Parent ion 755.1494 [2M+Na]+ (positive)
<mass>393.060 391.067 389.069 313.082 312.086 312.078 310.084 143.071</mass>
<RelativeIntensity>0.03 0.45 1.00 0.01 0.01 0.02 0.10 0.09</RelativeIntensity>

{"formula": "C17H19ClN2O3S", "smiles": "Cc1ccc(N(CC(=O)Nc2ccc(Cl)cc2C)S(C)(=O)=O)cc1", "instrument": "Bruker timsTOF Pro 2", "collision_energy": "stepped 20/40/60 eV", "ccs": "264.2"}
